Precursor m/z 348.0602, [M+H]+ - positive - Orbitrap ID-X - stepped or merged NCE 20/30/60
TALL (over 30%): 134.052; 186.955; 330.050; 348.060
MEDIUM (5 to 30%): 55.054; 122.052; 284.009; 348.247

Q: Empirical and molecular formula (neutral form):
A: C14H19BrFNO3
Q: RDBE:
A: 5
Q: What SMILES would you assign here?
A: CC(O)(CN1CC(O)CC1CO)c1ccc(Br)cc1F
